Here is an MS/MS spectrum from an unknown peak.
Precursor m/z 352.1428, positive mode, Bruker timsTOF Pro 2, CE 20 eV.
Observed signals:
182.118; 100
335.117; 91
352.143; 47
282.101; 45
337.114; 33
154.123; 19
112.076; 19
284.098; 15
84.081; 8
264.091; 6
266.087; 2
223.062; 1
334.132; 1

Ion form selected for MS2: [M+H]+. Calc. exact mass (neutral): 351.1350. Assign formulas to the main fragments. 335.117 C17H20ClN2O3+, 282.101 C13H17ClN3O2+, 182.118 C10H16NO2+. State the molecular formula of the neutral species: C17H22ClN3O3. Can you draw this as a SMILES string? CC(C)C(=O)N1CCCC(C(=O)Nc2ccc(Cl)c(C(N)=O)c2)C1.
